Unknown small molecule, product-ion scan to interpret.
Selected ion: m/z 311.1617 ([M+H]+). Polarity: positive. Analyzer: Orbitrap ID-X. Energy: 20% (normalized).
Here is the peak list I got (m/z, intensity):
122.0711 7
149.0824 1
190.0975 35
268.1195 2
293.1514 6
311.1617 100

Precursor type [M+H]+; M(neutral) = 311.1617 - 1.0073 = 310.1544 Da.
A 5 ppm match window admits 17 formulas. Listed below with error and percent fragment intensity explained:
C16H18N6O +0.7 ppm, 100%
C13H19FN6O2 -3.0 ppm, 100%
C14H23N4O2P -4.6 ppm, 97%
Tied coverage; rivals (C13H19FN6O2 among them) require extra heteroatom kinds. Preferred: C16H18N6O, +0.7 ppm, RDBE 11.
Top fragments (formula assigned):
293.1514 C16H17N6+, loss of water (H2O)
190.0975 C10H12N3O+, loss of C6H7N3
122.0711 C6H8N3+, loss of C10H11N3O
ID: O=C(c1cc(C2CC2)ncn1)N1CCN(c2ncccn2)CC1  FORMULA: C16H18N6O
Isomers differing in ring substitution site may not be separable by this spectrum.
